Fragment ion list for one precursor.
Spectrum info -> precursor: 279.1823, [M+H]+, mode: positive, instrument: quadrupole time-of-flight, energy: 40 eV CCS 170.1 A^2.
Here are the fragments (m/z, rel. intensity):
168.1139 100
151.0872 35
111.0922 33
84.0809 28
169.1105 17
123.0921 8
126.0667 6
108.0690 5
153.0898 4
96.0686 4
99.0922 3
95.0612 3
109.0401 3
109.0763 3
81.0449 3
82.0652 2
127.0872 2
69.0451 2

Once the [M+H]+ adduct is accounted for, M = 279.1823 - 1.0073 = 278.1750 Da.
At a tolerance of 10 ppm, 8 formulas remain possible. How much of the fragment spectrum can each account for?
C11H23FN4O3 -1.4 ppm, 35%
C14H22N4O2 +2.7 ppm, 99%
C12H27N2O3P -3.3 ppm, 35%
The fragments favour C14H22N4O2 (+2.7 ppm; RDBE 6).
Breaking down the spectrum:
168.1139 C8H14N3O+, loss of C6H9NO
151.0872 C8H11N2O+, loss of C6H12N2O
123.0921 C7H11N2+, loss of C7H12N2O2
111.0922 C6H11N2+, loss of C8H12N2O2
84.0809 C5H10N+, loss of C9H13N3O2
Our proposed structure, CC(C)c1nccn1CC(=O)NC1CCCCNC1=O, matches the formula C14H22N4O2.
